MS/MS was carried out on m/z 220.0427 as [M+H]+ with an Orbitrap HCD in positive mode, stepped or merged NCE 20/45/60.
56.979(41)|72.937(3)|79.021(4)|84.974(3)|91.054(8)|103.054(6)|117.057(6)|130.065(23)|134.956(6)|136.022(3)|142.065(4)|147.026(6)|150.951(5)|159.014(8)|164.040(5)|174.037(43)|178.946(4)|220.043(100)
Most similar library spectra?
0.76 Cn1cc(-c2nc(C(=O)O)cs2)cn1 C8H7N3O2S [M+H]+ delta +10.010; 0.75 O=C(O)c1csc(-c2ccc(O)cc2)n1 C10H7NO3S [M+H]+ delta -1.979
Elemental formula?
C11H9NO2S
Does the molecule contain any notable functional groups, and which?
carboxylic acid, benzene ring, thiazole
Give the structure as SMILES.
Cc1ccc(-c2nc(C(=O)O)cs2)cc1
Compound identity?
2-(4-methylphenyl)-1,3-thiazole-4-carboxylic Acid
